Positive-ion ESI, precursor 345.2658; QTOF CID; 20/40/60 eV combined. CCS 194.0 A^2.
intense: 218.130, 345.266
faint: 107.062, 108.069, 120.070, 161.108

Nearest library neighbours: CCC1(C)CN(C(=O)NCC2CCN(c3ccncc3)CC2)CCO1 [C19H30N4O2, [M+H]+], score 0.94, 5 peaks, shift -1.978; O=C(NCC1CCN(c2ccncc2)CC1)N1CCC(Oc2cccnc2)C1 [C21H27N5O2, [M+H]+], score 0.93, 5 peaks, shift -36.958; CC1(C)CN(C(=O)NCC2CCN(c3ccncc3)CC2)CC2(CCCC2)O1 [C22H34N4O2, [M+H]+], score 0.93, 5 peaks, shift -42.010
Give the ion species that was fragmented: [M+H]+
Formula: C20H32N4O
Which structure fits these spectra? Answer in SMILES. C1CN(c2ccncc2)CCC1CNC(=O)N(CC1CCC1)C(C)C
